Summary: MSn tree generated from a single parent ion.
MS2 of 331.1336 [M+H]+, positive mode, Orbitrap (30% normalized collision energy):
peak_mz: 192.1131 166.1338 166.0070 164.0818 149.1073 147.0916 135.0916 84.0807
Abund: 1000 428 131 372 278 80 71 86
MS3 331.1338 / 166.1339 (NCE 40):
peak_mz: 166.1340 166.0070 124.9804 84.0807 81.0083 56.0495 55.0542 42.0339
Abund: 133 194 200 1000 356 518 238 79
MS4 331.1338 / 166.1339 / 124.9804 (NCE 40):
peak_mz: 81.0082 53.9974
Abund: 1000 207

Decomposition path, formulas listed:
C15H19N6OS+, minus C6H3N3OS gives C9H16N3+
{"formula": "C15H18N6OS", "smiles": "Cc1nsc(NC(=O)N2CCC(c3cnn(C)c3)CC2)c1C#N"}
